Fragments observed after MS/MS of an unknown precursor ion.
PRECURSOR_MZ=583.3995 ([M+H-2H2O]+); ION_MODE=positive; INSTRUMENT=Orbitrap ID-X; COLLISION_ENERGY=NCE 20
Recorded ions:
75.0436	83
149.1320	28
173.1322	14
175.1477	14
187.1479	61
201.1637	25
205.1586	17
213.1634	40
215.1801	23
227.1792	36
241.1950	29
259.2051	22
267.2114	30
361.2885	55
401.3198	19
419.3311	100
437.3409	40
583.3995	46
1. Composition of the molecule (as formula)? C36H58O8
2. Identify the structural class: Lipids and lipid-like molecules > Prenol lipids
3. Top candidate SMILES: CC1OC(OC2CCC3(C)C(CCC4(C)C3C=CC35OCC6(CCC(C)(C)CC63)C(O)CC45C)C2(C)CO)C(O)C(O)C1O
4. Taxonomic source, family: Apiaceae
